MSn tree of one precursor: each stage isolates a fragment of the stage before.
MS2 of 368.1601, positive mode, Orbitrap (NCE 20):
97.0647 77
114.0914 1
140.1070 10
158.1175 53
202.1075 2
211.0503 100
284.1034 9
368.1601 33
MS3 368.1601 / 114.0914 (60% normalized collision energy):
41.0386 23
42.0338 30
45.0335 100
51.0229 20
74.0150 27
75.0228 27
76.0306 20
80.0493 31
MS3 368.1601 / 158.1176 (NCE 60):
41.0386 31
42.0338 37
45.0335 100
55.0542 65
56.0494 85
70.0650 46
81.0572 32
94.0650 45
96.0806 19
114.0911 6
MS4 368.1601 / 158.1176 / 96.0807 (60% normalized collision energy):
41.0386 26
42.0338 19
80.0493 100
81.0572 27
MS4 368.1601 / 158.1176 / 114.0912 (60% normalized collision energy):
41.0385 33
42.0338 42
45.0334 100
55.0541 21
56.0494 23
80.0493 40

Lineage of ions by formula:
C20H22N3O4+, minus C14H10N2O3 gives C6H12NO+
C20H22N3O4+, minus C12H6N2O2 gives C8H16NO2+, minus C2H6O2 gives C6H10N+
C20H22N3O4+, minus C12H6N2O2 gives C8H16NO2+, minus C2H4O gives C6H12NO+
Precursor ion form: [M+H]+
Elemental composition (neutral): C20H21N3O4
Which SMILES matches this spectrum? O=C(c1cn[nH]c1-c1cc2ccccc2o1)N1CCOC2(CCCOC2)C1
